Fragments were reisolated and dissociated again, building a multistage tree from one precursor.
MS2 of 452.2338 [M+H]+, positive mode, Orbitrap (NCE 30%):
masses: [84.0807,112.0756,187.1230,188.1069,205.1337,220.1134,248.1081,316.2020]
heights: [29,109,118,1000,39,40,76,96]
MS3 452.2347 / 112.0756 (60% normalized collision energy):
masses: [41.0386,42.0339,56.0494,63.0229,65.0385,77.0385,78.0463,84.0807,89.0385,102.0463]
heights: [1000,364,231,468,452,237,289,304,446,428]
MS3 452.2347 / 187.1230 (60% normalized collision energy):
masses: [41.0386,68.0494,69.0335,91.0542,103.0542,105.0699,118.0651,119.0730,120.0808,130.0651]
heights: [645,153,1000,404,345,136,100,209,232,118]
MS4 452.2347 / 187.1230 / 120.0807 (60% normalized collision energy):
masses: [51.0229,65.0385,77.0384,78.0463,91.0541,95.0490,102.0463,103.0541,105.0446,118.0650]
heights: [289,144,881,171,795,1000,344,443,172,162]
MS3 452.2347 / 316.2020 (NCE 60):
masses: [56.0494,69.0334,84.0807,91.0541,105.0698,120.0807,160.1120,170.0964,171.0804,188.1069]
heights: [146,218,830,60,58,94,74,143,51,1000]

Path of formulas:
C26H31FN3O3+, minus C20H21FN2O2 gives C6H10NO+
C26H31FN3O3+, minus C14H16FNO3 gives C12H15N2+, minus C4H5N gives C8H10N+
C26H31FN3O3+, minus C8H5FO gives C18H26N3O2+
- Best-fit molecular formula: C26H30FN3O3
- Predicted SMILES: c1(C(CN2CCCC2=O)NC(=O)C2CCCN(C(=O)Cc3ccc(F)cc3)C2)ccccc1
